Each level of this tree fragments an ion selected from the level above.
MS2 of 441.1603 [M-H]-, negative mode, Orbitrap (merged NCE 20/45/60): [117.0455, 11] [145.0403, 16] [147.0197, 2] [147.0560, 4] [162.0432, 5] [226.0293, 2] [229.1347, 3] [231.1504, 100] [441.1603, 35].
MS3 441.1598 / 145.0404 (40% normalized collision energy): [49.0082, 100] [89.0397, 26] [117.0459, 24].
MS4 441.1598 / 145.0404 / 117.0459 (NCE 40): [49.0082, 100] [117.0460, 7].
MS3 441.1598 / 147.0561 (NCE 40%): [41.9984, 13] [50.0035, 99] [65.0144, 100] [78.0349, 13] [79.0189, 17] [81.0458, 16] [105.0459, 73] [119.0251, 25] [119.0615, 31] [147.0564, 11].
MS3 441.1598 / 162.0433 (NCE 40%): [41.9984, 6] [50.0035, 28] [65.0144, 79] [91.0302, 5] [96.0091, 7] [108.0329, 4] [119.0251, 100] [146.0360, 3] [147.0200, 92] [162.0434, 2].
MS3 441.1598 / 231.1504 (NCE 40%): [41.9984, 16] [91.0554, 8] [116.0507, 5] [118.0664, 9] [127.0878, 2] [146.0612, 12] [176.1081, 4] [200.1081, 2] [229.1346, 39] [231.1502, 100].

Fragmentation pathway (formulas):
C22H25N4O4S-, minus C14H18N2O3S gives C8H7N2O-
C22H25N4O4S-, minus C8H6N2O3S gives C14H19N2O-
1. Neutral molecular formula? C22H26N4O4S
2. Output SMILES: Cc1cccc(CNC(=O)C2CCN(S(=O)(=O)c3ccc(-c4cc(C)[nH]n4)o3)CC2)c1
3. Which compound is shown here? 1-{[5-(3-METHYL-1H-PYRAZOL-5-YL)FURAN-2-YL]SULFONYL}-N-[(3-METHYLPHENYL)METHYL]PIPERIDINE-4-CARBOXAMIDE
